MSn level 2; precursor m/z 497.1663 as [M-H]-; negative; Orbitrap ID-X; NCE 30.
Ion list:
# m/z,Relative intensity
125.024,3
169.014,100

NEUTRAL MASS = 498.1737
CANDIDATE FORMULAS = C23H30O12 (-0.3 ppm), C22H34ClF2O6P (-2.8 ppm), C23H34Cl2F2O5 (-3.1 ppm); 198 CHNOPSFCl formulas within 5 ppm
FORMULA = C23H30O12
FRAGMENTS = 169.014 C7H5O5-
CLASS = Lipids and lipid-like molecules / Saccharolipids
SMILES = CC(C)(O)C1CC=C(C(=O)OCC2OC(Oc3c(O)cc(C(=O)O)cc3O)C(O)C(O)C2O)CC1
REPORTED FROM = Eucalyptus globulus
